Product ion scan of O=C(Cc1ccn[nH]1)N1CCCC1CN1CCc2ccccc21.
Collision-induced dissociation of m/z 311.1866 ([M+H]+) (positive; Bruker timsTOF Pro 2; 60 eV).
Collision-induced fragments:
- ABUNDANT (>30%): 81.045 / 84.082
- LESS ABUNDANT (5-30%): 82.066 / 109.041 / 132.081 / 192.114
- LOW ABUNDANCE (<5%): 69.057 / 91.055 / 105.068 / 118.066 / 119.073
